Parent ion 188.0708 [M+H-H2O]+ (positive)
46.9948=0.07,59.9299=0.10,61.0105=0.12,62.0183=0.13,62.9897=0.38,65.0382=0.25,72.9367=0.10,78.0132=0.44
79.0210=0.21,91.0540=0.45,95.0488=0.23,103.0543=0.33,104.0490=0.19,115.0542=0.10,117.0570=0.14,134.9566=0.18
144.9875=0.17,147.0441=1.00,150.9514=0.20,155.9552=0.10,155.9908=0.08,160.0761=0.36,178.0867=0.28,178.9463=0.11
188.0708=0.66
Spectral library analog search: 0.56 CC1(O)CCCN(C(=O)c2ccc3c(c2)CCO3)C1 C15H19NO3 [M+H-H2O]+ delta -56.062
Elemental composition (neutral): C11H11NO3
Predicted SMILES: O=C(O)c1cccc(N2CCCC2=O)c1
Instrument: Orbitrap ID-X
Energy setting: NCE 20/30/60 merged
